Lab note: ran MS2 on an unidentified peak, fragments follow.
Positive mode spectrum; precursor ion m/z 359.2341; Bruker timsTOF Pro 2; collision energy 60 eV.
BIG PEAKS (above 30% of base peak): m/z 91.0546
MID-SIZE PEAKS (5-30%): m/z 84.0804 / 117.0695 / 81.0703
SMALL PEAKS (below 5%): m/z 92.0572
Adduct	[M+H]+
Formula	C21H30N2O3
Smiles	CN(CC(=O)O)C1CCN(C(=O)C2CCC(c3ccccc3)CC2)CC1
Name	2-{methyl[1-(4-phenylcyclohexanecarbonyl)piperidin-4-yl]amino}acetic acid
